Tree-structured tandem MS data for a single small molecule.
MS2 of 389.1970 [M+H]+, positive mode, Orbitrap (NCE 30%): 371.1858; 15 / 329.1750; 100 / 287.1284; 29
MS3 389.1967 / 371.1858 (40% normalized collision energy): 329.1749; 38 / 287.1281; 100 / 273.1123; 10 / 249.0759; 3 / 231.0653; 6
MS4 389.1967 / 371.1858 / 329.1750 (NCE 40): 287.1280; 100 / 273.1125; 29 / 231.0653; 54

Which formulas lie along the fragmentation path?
C22H29O6+, minus H2O gives C22H27O5+, minus C2H2O gives C20H25O4+
Write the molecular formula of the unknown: C22H28O6
SMILES: CCCC(CC(=O)O)c1c(O)c2c(c3c1OC(C)(C)C=C3)OC(C)C(C)C2=O
Identified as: Calolongic acid
